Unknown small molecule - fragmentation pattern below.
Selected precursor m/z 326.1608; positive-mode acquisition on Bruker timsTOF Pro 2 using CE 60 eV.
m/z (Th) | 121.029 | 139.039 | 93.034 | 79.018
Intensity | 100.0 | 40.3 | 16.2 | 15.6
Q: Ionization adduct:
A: [M+H]+
Q: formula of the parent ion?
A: C16H24NO6+
Q: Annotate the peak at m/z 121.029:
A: C7H5O2+
Q: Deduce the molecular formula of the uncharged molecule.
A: C16H23NO6
Q: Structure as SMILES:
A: Cc1oc(CN(C)C(=O)CCOCC2CCCO2)cc1C(=O)O
Q: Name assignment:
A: 2-methyl-5-({N-methyl-3-[(oxolan-2-yl)methoxy]propanamido}methyl)furan-3-carboxylic acid
